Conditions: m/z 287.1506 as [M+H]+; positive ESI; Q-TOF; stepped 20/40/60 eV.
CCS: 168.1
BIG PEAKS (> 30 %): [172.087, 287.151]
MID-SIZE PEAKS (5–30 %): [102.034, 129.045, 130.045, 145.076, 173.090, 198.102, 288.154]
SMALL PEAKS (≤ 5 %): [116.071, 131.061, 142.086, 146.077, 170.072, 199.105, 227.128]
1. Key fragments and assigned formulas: 198.102 C12H12N3+; 172.087 C10H10N3+; 129.045 C8H5N2+; 116.071 C5H10NO2+
2. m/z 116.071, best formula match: C5H10NO2+
3. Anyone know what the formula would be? C15H18N4O2
4. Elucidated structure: COC(=O)CN1CCN(c2cnc3ccccc3n2)CC1
